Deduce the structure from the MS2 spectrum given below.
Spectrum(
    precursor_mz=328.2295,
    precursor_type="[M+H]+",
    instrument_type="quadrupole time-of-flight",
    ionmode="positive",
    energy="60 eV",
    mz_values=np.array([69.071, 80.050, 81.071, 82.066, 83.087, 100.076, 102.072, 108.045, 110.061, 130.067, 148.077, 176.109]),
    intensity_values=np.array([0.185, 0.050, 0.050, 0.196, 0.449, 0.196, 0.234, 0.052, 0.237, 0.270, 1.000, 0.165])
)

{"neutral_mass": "327.2210", "precursor_ion": "C18H31FNO3+", "fragments": "176.109 C8H15FNO2+, 148.077 C6H11FNO2+, 130.067 C6H9FNO+, 102.072 C5H9FN+, 100.076 C5H10NO+, 83.087 C6H11+, 82.066 C5H8N+, 69.071 C5H9+", "formula": "C18H30FNO3", "rdbe": "4", "groups": "ester; amide; pyrrolidine", "smiles": "CCOC(=O)C(F)C1CCN(C(=O)C2CC(C)CC(C)(C)C2)C1"}
